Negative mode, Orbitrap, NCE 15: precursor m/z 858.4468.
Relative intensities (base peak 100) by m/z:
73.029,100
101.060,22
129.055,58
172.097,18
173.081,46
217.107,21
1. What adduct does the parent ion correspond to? [M+HCOO]-
2. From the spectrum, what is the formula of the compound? C41H67NO15
3. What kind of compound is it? Organooxygen compounds / Carbohydrates and carbohydrate conjugates
4. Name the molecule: Midecamycin
5. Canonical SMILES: CCC(=O)OC1CC(=O)OC(C)CC=CC=CC(O)C(C)CC(CC=O)C(OC2OC(C)C(OC3CC(C)(O)C(OC(=O)CC)C(C)O3)C(N(C)C)C2O)C1OC
